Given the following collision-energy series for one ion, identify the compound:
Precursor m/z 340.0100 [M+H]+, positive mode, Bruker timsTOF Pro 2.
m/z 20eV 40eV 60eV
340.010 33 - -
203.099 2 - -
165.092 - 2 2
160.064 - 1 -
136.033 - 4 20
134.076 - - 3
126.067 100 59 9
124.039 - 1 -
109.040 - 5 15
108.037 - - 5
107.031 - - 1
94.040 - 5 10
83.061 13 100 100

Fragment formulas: 109.040 C5H5N2O+, 94.040 C4H4N3+, 83.061 C4H7N2+. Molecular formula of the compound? C13H11BrFN3O2. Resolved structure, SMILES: Cn1nccc1C(=O)NC1COc2cc(F)c(Br)cc21.
